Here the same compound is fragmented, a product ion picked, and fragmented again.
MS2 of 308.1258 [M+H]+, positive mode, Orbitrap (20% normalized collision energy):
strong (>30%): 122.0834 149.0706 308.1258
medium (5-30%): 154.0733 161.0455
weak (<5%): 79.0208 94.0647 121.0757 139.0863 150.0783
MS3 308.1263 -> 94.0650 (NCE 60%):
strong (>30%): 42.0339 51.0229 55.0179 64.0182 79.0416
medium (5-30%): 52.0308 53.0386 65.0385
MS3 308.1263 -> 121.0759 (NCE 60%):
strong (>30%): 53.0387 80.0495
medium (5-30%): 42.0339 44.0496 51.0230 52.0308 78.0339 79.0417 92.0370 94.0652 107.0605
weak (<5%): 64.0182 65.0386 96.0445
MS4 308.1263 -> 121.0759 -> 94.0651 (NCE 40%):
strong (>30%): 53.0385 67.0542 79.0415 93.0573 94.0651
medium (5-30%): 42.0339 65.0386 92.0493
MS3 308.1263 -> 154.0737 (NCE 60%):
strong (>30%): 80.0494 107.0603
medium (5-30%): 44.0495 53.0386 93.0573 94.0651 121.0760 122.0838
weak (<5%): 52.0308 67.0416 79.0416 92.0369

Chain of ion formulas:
C15H14N7O+ -(C8H5N5O)-> C7H9N2+ -(CHN)-> C6H8N+
1. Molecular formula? C15H13N7O
2. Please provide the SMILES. c1cnc(N(C)C)cc1-c1nc(-c2cnc3cnccn23)no1
